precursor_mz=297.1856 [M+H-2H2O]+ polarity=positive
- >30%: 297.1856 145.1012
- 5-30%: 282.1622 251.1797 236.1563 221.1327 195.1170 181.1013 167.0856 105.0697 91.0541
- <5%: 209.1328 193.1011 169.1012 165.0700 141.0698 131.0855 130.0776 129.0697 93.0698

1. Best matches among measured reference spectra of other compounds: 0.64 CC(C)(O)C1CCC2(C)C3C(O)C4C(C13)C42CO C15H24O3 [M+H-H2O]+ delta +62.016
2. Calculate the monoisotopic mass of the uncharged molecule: 332.1988
3. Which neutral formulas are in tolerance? C13H28N6O2S (0.0 ppm), C13H25F5N4 (-1.5 ppm), C20H28O4 (+2.1 ppm), C10H26F2N6O4 (+3.3 ppm), C15H29ClN4O2 (+4.7 ppm); 11 CHNOPSFCl formulas within 5 ppm
4. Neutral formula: C20H28O4
5. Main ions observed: 282.1622 C19H22O2+; 251.1797 C19H23+; 236.1563 C18H20+; 195.1170 C15H15+; 145.1012 C11H13+
6. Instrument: Orbitrap ID-X
7. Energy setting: merged NCE 20/30/60
